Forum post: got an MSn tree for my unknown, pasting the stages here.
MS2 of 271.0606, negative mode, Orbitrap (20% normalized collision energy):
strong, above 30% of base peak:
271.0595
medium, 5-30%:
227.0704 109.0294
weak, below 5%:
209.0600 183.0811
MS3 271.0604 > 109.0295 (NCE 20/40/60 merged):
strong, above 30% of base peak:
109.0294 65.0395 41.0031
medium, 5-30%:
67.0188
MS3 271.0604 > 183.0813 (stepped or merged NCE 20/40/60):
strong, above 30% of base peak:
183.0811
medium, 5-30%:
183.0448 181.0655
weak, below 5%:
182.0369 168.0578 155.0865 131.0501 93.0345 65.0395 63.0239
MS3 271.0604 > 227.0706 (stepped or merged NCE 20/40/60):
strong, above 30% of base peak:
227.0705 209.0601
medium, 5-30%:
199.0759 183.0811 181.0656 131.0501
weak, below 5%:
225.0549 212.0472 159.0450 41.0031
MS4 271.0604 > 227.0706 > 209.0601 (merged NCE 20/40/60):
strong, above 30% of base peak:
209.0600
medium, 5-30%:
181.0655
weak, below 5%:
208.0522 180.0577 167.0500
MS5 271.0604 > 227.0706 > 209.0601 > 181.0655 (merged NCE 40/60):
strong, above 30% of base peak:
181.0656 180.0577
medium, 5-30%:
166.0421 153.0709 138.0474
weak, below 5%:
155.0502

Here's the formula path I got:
C15H11O5- -(C9H6O3)-> C6H5O2-
C15H11O5- -(C2O4)-> C13H11O-
C15H11O5- -(CO2)-> C14H11O3- -(H2O)-> C14H9O2- -(CO)-> C13H9O-
{"adduct": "[M-H]-", "formula": "C15H12O5", "class": "Organoheterocyclic compounds > Benzofurans > Benzofuranones", "name": "3-(2,6-dihydroxyphenyl)-4-hydroxy-6-methyl-3H-2-benzofuran-1-one", "smiles": "Cc1cc(O)c2c(c1)C(=O)OC2c1c(O)cccc1O"}
